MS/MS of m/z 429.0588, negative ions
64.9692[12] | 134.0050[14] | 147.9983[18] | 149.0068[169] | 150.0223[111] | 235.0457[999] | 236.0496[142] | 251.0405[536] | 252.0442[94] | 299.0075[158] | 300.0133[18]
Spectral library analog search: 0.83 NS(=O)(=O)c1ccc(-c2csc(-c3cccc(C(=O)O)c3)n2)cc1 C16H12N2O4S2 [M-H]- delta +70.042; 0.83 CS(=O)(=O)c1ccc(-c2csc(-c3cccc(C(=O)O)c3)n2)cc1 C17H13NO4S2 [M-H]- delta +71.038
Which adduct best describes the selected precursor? [M-H]-
Molecule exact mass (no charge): 430.0657
Possible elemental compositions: C20H18N2O5S2 (+0.8 ppm), C16H19Cl2F3N2O4 (-3.1 ppm), C11H25Cl2FN4O4S2 (-4.1 ppm), C11H19ClF4N4O5S (-9.3 ppm); 330 CHNOPSFCl formulas within 10 ppm
Formula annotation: C20H18N2O5S2
Top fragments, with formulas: 150.0223 C4H8NO3S-
Structural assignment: O=C(O)c1cccc(-c2nc(-c3ccc(S(=O)(=O)N4CCOCC4)cc3)cs2)c1
Instrument: Bruker timsTOF Pro 2
Which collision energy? 60 eV
CCS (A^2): 240.4
